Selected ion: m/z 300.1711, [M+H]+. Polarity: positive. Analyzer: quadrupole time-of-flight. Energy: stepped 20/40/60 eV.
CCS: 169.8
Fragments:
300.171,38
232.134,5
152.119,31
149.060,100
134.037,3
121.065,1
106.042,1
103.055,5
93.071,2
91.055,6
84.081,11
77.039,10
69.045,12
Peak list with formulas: 152.119 C8H14N3+, 149.060 C9H9O2+, 84.081 C5H10N+, 77.039 C6H5+, 69.045 C3H5N2+. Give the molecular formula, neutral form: C17H21N3O2. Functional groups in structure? amide, phenol, benzene ring, piperidine, imidazole. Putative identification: 5-ethyl-2-[4-(1H-imidazol-1-yl)piperidine-1-carbonyl]phenol. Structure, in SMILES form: C1CN(C(=O)c2ccc(CC)cc2O)CCC1n1ccnc1.
